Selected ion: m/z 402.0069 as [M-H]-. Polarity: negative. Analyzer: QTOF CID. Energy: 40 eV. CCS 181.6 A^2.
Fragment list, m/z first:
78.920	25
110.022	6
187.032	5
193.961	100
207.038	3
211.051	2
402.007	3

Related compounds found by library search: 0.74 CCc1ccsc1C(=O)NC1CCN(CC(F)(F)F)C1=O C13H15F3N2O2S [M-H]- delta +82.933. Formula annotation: C15H13BrF3N3O2. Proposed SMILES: O=C(NC1CCN(CC(F)(F)F)C1=O)c1[nH]c2ccccc2c1Br.
